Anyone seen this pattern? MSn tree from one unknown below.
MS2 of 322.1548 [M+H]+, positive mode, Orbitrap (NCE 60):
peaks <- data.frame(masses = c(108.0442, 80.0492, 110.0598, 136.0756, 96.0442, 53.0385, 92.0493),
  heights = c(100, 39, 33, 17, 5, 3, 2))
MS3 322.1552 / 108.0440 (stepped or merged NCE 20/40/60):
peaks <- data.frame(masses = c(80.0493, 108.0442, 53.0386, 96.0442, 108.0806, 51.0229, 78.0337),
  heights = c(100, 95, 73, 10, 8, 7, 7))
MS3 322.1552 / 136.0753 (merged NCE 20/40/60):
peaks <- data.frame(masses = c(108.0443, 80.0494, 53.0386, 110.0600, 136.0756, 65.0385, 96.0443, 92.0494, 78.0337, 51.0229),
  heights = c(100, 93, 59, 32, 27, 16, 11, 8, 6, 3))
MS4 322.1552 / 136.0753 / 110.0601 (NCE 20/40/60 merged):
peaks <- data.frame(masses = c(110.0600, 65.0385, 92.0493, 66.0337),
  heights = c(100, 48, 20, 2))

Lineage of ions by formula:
C19H20N3O2+, minus C13H14N2O gives C6H6NO+
C19H20N3O2+, minus C11H10N2O gives C8H10NO+, minus C2H2 gives C6H8NO+
- What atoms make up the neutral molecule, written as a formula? C19H19N3O2
- Give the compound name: N-[(2-ETHOXYPYRIDIN-3-YL)METHYL]-N-METHYLQUINOLINE-2-CARBOXAMIDE
- Putative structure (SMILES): CCOc1ncccc1CN(C)C(=O)c1ccc2ccccc2n1
